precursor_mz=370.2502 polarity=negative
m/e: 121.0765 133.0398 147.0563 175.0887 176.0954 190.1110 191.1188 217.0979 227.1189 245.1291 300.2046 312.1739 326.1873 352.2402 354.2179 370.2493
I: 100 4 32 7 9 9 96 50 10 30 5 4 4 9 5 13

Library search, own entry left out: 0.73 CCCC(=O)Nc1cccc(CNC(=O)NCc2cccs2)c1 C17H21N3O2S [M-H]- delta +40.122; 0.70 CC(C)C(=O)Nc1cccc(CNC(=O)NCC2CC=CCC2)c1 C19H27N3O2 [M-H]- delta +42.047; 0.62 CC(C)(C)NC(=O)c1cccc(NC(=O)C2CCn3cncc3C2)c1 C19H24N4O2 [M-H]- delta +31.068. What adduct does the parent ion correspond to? [M-H]-. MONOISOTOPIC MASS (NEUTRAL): 371.2573. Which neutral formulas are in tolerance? C22H33N3O2 (+0.5 ppm), C19H34FN3O3 (-2.5 ppm), C18H29N9 (+7.8 ppm), C11H33N9O5 (-8.1 ppm), C14H34FN5O5 (+8.3 ppm); 22 CHNOPSFCl formulas within 10 ppm. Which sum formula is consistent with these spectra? C22H33N3O2. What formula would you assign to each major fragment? 217.0979 C12H13N2O2-; 191.1188 C11H15N2O-; 121.0765 C7H9N2-. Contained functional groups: amide, tertiary amine, benzene ring, piperidine, pyrrolidine. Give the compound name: N-[2-methyl-5-(2-methylpropanamido)phenyl]-8-(propan-2-yl)-8-azabicyclo[3.2.1]octane-3-carboxamide. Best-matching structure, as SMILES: Cc1ccc(NC(=O)C(C)C)cc1NC(=O)C1CC2CCC(C1)N2C(C)C. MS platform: Bruker timsTOF Pro 2. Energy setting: 60 eV. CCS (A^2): 204.9.
